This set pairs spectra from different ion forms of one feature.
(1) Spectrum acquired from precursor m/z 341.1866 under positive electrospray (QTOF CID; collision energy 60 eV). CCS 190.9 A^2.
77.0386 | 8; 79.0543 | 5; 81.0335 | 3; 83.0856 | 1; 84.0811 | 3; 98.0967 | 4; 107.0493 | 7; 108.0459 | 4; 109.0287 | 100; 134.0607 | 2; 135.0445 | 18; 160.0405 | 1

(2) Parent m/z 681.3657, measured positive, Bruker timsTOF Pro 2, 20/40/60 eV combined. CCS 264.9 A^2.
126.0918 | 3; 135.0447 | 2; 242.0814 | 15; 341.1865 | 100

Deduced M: 340.1793 from 341.1866 as [M+H]+; 340.1792 from 681.3657 as [2M+H]+.
Formula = C20H24N2O3
Fragments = from the [2M+H]+ precursor, 341.1865 C20H25N2O3+; 242.0814 C14H12NO3+; 126.0918 C7H12NO+
Smiles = Cc1cc(C(=O)N2CCCC(C)C2)ccc1NC(=O)c1occc1C
